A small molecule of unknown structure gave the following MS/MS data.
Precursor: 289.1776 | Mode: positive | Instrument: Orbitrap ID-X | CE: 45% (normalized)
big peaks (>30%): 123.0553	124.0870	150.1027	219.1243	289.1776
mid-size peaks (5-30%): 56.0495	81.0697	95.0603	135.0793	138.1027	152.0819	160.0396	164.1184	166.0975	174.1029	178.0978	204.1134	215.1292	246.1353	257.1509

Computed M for [M+H]+: 289.1776 - 1.0073 = 288.1703
Candidates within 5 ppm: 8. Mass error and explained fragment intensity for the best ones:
C14H20N6O +1.6 ppm, 98%
C11H21FN6O2 -2.4 ppm, 73%
C12H25N4O2P -4.1 ppm, 73%
C13H25ClN4O -4.7 ppm, 23%
The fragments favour C14H20N6O (+1.6 ppm; RDBE 8).
Proposed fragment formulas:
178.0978 C9H12N3O+, loss of C5H9N3
164.1184 C9H14N3+, loss of C5H7N3O
150.1027 C8H12N3+, loss of C6H9N3O
138.1027 C7H12N3+, loss of C7H9N3O
124.0870 C6H10N3+, loss of C8H11N3O
123.0553 C6H7N2O+, loss of C8H14N4
56.0495 C3H6N+, loss of C11H15N5O
This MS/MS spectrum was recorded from c1(OC)nc(C)cc(N2CCC(c3nncn3C)CC2)n1, which has the formula C14H20N6O.
